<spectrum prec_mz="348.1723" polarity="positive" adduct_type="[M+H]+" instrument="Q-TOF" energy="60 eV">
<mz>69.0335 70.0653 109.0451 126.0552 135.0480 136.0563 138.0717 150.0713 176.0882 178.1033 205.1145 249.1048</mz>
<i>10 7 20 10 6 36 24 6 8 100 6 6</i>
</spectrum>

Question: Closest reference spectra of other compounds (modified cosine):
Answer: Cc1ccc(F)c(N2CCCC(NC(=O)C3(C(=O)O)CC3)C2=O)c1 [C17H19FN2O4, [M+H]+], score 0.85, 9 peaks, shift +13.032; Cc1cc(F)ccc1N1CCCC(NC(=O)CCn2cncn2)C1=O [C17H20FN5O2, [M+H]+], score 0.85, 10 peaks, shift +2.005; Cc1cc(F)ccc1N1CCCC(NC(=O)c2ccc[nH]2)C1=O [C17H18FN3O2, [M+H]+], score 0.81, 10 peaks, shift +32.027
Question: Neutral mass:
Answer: 347.1645
Question: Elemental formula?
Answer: C18H22FN3O3
Question: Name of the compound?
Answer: N1-[1-(4-fluoro-2-methylphenyl)-2-oxopiperidin-3-yl]-N'1-methylcyclopropane-1,1-dicarboxamide
Question: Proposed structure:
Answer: CNC(=O)C1(C(=O)NC2CCCN(c3ccc(F)cc3C)C2=O)CC1
